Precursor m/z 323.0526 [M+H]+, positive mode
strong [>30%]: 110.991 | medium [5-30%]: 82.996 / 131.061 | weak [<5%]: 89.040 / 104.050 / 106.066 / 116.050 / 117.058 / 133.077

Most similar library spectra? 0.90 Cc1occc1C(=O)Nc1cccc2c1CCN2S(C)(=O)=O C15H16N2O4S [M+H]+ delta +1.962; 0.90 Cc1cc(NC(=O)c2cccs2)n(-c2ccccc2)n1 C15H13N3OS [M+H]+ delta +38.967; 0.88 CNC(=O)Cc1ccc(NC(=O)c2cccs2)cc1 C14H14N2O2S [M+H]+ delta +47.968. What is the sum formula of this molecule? C14H14N2O3S2. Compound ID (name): N-(1-methanesulfonyl-2,3-dihydro-1H-indol-4-yl)thiophene-3-carboxamide. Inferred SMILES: CS(=O)(=O)N1CCc2c(NC(=O)c3ccsc3)cccc21. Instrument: Bruker timsTOF Pro 2. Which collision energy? 60 eV. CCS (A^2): 175.0.
